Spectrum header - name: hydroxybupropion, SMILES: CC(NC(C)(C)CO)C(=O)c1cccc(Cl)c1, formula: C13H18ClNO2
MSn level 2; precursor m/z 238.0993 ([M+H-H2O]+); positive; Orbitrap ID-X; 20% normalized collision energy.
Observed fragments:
'71.0726' '0.04'
'72.0805' '0.04'
'131.0724' '0.03'
'139.0305' '0.05'
'166.0417' '0.07'
'167.0494' '0.10'
'238.0994' '1.00'
